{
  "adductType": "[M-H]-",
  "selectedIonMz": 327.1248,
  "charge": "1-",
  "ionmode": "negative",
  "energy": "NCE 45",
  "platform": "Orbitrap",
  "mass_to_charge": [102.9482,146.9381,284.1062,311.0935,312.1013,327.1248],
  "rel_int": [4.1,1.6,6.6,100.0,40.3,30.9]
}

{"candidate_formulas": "C12H20N6O3S (+1.0 ppm), C20H16N4O (-1.0 ppm), C10H22FN4O5P (+2.7 ppm), C13H22F2O7 (-3.9 ppm); 27 CHNOPSFCl formulas within 5 ppm", "formula": "C20H16N4O", "smiles": "COc1cccc(Nc2cc(C)c(C#N)c3nc4ccccc4n23)c1"}
